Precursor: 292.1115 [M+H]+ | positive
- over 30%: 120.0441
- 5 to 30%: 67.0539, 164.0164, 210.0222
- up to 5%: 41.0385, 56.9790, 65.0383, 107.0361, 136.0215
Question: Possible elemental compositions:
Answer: C14H17N3O2S (+0.3 ppm), C14H14F5N (-1.4 ppm), C9H20F3N3S2 (-2.9 ppm), C11H15F2N3O4 (+4.0 ppm), C9H17F4N3OS (+4.7 ppm); 18 CHNOPSFCl formulas within 5 ppm
Question: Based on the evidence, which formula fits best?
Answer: C14H17N3O2S
Question: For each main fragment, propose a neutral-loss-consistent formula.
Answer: 164.0164 C8H6NOS+; 67.0539 C5H7+; 65.0383 C5H5+
Question: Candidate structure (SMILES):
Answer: Cc1ccc(-c2nc(C(=O)NCC(N)C3CC3)cs2)o1
Question: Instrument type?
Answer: Orbitrap ID-X
Question: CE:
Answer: NCE 60
